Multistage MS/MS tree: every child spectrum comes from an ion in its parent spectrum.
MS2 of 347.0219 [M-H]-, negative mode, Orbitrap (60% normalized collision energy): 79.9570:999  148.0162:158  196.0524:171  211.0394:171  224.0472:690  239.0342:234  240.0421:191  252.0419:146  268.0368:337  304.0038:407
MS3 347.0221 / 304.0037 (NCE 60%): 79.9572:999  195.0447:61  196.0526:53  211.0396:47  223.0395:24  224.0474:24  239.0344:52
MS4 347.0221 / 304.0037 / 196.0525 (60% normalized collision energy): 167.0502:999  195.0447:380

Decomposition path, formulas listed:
C16H11O7S-, minus C2H3O gives C14H8O6S-
- what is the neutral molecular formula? C16H12O7S
- Enter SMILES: COc1ccc(-c2coc3cc(O)ccc3c2=O)cc1S(=O)(=O)O
